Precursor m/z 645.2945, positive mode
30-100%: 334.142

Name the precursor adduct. [2M+Na]+. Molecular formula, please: C19H21NO3. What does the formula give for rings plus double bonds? 10. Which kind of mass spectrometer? Bruker timsTOF Pro 2. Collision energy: stepped 20/40/60 eV. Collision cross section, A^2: 250.6.
